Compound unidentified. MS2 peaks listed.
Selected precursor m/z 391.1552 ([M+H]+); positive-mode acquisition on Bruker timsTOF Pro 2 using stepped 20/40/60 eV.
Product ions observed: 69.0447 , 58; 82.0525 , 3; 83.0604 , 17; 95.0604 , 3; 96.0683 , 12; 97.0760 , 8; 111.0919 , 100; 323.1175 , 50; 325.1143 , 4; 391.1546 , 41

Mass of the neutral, [M+H]+ basis: 391.1552 - 1.0073 = 390.1479 Da
Elemental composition C17H22N6O3S (+1.3 ppm, RDBE 10), picked from 133 formulas within 10 ppm.
Product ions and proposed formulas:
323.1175 C14H19N4O3S+, loss of C3H4N2
111.0919 C6H11N2+, loss of C11H12N4O3S
97.0760 C5H9N2+, loss of C12H14N4O3S
96.0683 C5H8N2+, loss of C12H15N4O3S
83.0604 C4H7N2+, loss of C13H16N4O3S
69.0447 C3H5N2+, loss of C14H18N4O3S
The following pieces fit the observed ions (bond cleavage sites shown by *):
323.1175 *C1CN(S(=O)(=O)c2cnc3onc(CC)c3c2)CCN1CC
111.0919 *C1CN(*)CCN1CC
97.0760 *CC(*)c1ncc[nH]1
96.0683 *CC(*)c1ncc[nH]1
It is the C17H22N6O3S compound drawn as CCc1noc2ncc(S(=O)(=O)N3CCN(CC)C(c4ncc[nH]4)C3)cc12.
